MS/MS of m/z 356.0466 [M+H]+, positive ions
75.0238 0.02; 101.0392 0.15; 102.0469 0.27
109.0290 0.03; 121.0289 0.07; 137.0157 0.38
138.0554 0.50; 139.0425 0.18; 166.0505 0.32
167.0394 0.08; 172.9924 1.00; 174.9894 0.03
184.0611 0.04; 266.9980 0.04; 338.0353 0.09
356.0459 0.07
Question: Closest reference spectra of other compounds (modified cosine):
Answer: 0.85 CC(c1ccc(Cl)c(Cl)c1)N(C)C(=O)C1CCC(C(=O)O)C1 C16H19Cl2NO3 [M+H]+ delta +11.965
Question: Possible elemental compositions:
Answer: C8H6F5N9S (+1.7 ppm), C10H13NO13 (+1.8 ppm), C15H15ClFN3S2 (+3.7 ppm), C16H15Cl2NO4 (+4.3 ppm), C18H11FNO4P (-4.6 ppm); 132 CHNOPSFCl formulas within 10 ppm
Question: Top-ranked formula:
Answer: C16H15Cl2NO4
Question: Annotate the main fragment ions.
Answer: 172.9924 C8H7Cl2+; 138.0554 C7H8NO2+; 137.0157 C8H6Cl+
Question: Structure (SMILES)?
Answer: Cc1coc(CC(=O)O)c1C(=O)NC(C)c1ccc(Cl)cc1Cl
Question: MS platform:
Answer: Bruker timsTOF Pro 2
Question: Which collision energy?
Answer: stepped 20/40/60 eV
